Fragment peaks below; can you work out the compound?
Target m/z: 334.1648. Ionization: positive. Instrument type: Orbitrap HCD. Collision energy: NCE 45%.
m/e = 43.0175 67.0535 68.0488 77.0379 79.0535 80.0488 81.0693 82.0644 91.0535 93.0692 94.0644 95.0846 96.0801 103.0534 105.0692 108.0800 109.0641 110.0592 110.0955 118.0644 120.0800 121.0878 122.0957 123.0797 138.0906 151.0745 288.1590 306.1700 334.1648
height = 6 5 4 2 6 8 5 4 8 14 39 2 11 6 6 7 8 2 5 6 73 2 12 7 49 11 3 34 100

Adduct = [M+H]+
Formula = C18H23NO5
Groups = lactone, alcohol, tertiary amine, pyrrolidine
Name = Seneciphylline
Smiles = C=C1CC(=CC)C(=O)OC2CCN3CC=C(COC(=O)C1(C)O)C23
